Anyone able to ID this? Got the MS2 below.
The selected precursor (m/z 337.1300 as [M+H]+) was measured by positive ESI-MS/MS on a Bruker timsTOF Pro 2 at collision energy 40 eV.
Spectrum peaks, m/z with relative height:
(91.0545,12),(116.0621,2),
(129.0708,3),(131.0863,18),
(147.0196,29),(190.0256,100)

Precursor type [M+H]+; M(neutral) = 337.1300 - 1.0073 = 336.1227 Da.
At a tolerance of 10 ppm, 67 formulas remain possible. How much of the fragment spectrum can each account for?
C11H16N10OS -0.6 ppm, 100%
C18H16N4O3 +1.4 ppm, 100%
C15H17FN4O4 -2.0 ppm, 100%
Candidate C18H16N4O3 preferred (+1.4 ppm, RDBE 13); candidates such as C11H16N10OS achieve the same coverage only with more heteroatom kinds.
So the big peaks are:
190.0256 C8H4N3O3+, loss of C10H13N
147.0196 C7H3N2O2+, loss of C11H14N2O
131.0863 C10H11+, loss of C8H6N4O3
91.0545 C7H7+, loss of C11H10N4O3; benzyl/tropylium
Suggested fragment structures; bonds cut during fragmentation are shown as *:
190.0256 *C(=O)c1cnc2[nH]c(=O)[nH]c(=O)c2c1
131.0863 *CCCC(*)c1ccccc1
91.0545 *C(*)c1ccccc1
The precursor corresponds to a C18H16N4O3 species with structure c12ncc(C(=O)N3CCCC3c3ccccc3)cc1c(=O)[nH]c(=O)[nH]2.
